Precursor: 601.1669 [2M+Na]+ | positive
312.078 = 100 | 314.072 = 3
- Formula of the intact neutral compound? C14H15N3O2S
- Instrument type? Bruker timsTOF Pro 2
- CE: 20 eV
- CCS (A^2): 235.1
